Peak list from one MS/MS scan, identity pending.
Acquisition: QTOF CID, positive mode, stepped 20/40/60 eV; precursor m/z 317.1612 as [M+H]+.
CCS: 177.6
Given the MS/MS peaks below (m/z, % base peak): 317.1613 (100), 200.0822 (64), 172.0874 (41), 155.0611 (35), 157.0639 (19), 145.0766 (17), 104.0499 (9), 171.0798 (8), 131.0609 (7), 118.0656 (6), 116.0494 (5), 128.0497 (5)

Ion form [M+H]+; neutral M computed as 317.1612 - 1.0073 = 316.1539.
The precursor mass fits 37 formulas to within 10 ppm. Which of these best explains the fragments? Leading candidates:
C16H20N4O3 +1.2 ppm, 100%
C9H17FN10O2 +6.1 ppm, 98%
C14H17FN8 -6.6 ppm, 100%
C16H20F4N2 -7.4 ppm, 82%
C12H16N10O +9.7 ppm, 100%
Equal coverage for C16H20N4O3 and C14H17FN8 in the MS/MS; the formula we report is C16H20N4O3 (+1.2 ppm, RDBE 9).
Product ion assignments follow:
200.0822 C11H10N3O+, loss of C5H11NO2
172.0874 C10H10N3+, loss of C6H11NO3
155.0611 C10H7N2+, loss of C6H14N2O3
145.0766 C9H9N2+, loss of C7H12N2O3
104.0499 C7H6N+, loss of C9H15N3O3
Parts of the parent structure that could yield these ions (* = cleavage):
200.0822 *C(=O)c1cccc(Nc2cnn(C)c2)c1
172.0874 *c1cccc(Nc2cnn(C)c2)c1
The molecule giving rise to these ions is CN(C(=O)c1cccc(Nc2cnn(C)c2)c1)C1COCC1O (C16H20N4O3).
Any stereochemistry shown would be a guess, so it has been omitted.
